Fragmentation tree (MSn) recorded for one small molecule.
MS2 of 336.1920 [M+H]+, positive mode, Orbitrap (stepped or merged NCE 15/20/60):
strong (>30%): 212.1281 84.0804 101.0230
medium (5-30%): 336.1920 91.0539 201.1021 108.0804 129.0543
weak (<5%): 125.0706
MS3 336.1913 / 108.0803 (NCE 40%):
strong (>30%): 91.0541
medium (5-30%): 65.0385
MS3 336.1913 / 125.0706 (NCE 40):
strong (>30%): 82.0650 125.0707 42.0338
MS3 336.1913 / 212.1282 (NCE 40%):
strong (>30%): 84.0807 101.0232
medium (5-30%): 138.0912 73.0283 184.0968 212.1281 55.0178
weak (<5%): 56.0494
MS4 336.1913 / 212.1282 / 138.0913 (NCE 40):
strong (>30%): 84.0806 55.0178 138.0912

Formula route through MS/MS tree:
C17H26N3O4+, minus C10H16N2O4 gives C7H10N+
C17H26N3O4+, minus C11H17NO3 gives C6H9N2O+
C17H26N3O4+, minus C6H8N2O gives C11H18NO3+, minus C3H6O2 gives C8H12NO+
{"formula": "C17H25N3O4", "smiles": "CCOC(=O)CCC(=O)N1CCCC(Oc2nc(C)cc(C)n2)C1"}
